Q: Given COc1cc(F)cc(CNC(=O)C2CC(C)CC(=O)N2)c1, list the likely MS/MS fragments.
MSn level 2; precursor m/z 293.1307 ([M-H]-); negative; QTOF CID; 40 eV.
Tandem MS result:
mass=191.061, height=0.07; mass=166.030, height=0.52; mass=165.023, height=0.15 (C8H4FNO2-); mass=138.045, height=0.14; mass=138.035, height=1.00; mass=136.020, height=0.06 (C7H3FNO-); mass=125.040, height=0.88; mass=124.030, height=0.20
mass=112.076, height=0.13 (C6H10NO-); mass=111.023, height=0.09; mass=110.063, height=0.12; mass=110.015, height=0.37; mass=105.034, height=0.10 (C7H5O-); mass=95.049, height=0.07 (C6H7O-); mass=95.029, height=0.17 (C6H4F-)
CCS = 171.5
